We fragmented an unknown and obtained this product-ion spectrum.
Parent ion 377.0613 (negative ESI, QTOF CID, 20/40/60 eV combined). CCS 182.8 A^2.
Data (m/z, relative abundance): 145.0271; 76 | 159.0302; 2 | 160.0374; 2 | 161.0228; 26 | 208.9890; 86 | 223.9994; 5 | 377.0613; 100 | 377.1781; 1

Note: [M-H]- assumed; M = 377.0613 + 1.0073 = 378.0686 Da.
Filtering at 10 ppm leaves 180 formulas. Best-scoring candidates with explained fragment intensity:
C12H14Cl2F2N8 -0.2 ppm, 100%
C15H17F3N2O2S2 +0.6 ppm, 100%
C14H17Cl2F5N2 -0.8 ppm, 100%
Coverage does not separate C15H17F3N2O2S2 from C12H14Cl2F2N8; the formula is C15H17F3N2O2S2 (+0.6 ppm, RDBE 7).
Taking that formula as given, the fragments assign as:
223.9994 C7H5F3NO2S-, loss of C8H11NS
208.9890 C7H4F3O2S-, loss of C8H12N2S
145.0271 C7H4F3-, loss of C8H12N2O2S2
Confirmed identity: N-[2-(dimethylamino)-2-(thiophen-2-yl)ethyl]-4-(trifluoromethyl)benzene-1-sulfonamide, C15H17F3N2O2S2, CN(C)C(CNS(=O)(=O)c1ccc(C(F)(F)F)cc1)c1cccs1
